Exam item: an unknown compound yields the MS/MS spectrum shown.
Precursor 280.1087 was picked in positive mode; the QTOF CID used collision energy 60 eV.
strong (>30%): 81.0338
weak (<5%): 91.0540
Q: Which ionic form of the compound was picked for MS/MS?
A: [M+H]+
Q: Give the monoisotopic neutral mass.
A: 279.1008
Q: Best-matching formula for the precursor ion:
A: C16H14N3O2+
Q: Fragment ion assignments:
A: 91.0540 C7H7+; 81.0338 C5H5O+
Q: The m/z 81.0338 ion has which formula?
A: C5H5O+
Q: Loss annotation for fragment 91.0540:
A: C9H7N3O2
Q: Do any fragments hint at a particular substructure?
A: 91.0540 = benzyl/tropylium
Q: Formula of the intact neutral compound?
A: C16H13N3O2
Q: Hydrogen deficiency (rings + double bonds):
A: 12
Q: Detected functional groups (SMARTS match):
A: nitrile, benzene ring, furan
Q: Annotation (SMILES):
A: N#Cc1nc(Cc2ccccc2)oc1NCc1ccco1
Q: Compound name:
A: 2-benzyl-5-{[(furan-2-yl)methyl]amino}-1,3-oxazole-4-carbonitrile
